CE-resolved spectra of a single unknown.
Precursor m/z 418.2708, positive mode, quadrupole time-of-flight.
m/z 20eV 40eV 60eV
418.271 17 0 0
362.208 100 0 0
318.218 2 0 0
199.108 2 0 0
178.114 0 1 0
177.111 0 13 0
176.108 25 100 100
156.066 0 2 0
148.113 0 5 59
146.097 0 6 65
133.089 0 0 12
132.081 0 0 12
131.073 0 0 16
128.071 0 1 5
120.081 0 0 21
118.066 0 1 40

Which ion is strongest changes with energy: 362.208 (C19H28N3O4+) at the low end, 176.108 (C11H14NO+) at the high end.
Precursor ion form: [M+H]+. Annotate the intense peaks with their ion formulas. 362.208 C19H28N3O4+; 176.108 C11H14NO+; 148.113 C10H14N+; 146.097 C10H12N+; 133.089 C9H11N+; 132.081 C9H10N+; 131.073 C9H9N+; 120.081 C8H10N+. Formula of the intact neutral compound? C23H35N3O4. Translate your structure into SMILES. c1(CN(C)C(=O)C2CCCN(C(=O)OC(C)(C)C)C2)ccccc1N1CCOCC1.
